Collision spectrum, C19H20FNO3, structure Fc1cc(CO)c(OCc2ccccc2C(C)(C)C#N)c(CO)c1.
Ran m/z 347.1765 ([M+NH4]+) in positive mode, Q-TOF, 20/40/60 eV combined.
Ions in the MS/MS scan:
HIGH (above 30% of base peak): 137.040 [C8H6FO+] 158.096 [C11H12N+] 296.108 [C18H15FNO2+] 312.140 [C19H19FNO2+]
MID (5-30%): 109.045 [C7H6F+] 143.074 155.051 [C8H8FO2+] 250.101 [C17H13FN+] 297.116 [C18H16FNO2+]
